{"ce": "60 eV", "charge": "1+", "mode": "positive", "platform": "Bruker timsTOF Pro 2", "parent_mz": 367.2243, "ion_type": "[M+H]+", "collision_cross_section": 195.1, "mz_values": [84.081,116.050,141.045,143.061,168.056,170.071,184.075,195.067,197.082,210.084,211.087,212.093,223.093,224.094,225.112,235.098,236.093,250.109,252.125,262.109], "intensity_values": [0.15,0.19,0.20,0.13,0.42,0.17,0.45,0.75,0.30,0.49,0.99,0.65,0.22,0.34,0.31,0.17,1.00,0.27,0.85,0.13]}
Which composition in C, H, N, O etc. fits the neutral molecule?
C20H26N6O
Tentative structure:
n1(-c2ccccc2)cnc2c(N3CC(C)N(CCOC)C(C)C3)ncnc21
